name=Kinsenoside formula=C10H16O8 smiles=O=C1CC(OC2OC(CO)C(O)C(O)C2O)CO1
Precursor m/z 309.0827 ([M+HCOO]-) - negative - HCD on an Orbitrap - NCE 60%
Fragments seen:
dominant: 59.0134 [C2H3O2-], 44.9977 [CHO2-]
intermediate: 71.0134 [C3H3O2-]
